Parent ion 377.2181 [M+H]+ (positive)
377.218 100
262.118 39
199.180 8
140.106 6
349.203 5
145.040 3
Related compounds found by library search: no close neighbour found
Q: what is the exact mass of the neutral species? 376.2111
Possible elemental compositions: C19H28N4O4 (-0.6 ppm), C13H29N8O3P (+2.1 ppm), C21H35Cl2F (+2.2 ppm), C19H31ClF2N2O (+4.1 ppm); 24 CHNOPSFCl formulas within 5 ppm
Identify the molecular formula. C19H28N4O4
Formula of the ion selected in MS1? C19H29N4O4+
Assign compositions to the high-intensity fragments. 262.118 C13H16N3O3+; 199.180 C11H23N2O+; 145.040 C8H5N2O+; 140.106 C8H14NO+
Loss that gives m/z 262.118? C6H13NO
Enter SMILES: CC1CN(CC2CCCN2C(=O)CNC(=O)c2ncccc2O)CC(C)O1
Which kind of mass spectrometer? Orbitrap ID-X
Collision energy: NCE 20
